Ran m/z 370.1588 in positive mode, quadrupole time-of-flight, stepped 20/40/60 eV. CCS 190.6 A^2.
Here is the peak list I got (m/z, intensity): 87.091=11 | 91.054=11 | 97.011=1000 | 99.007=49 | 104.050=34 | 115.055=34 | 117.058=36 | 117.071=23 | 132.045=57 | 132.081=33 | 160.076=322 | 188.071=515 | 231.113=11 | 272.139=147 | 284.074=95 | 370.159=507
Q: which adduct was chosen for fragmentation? [M+H]+. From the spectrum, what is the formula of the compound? C20H23N3O2S. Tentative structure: O=C(c1cccc(N2CCCC2=O)c1)N1CCN(Cc2ccsc2)CC1.
